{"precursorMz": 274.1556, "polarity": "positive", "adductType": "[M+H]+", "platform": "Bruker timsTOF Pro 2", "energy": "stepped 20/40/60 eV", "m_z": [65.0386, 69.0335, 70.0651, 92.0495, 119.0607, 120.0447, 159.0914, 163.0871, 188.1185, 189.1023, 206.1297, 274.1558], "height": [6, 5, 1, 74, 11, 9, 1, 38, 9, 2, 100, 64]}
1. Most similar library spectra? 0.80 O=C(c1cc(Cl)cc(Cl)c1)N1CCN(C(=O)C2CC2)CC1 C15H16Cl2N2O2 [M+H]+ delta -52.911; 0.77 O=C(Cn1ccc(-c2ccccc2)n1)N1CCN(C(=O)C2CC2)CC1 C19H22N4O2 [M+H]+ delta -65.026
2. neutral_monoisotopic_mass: 273.1477
3. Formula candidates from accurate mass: C10H22F3N3S (-1.2 ppm), C15H19N3O2 (+2.2 ppm), C12H23ClF3N (+4.4 ppm), C10H20ClN7 (+5.3 ppm), C8H16FN9O (+7.8 ppm); 12 CHNOPSFCl formulas within 10 ppm
4. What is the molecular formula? C15H19N3O2
5. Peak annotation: 206.1297 C11H16N3O+; 188.1185 C11H14N3+; 163.0871 C9H11N2O+; 120.0447 C7H6NO+; 119.0607 C7H7N2+; 92.0495 C6H6N+; 69.0335 C4H5O+
6. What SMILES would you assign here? Cc1cccc(C(=O)N2CCN(C(=O)C3CC3)CC2)n1
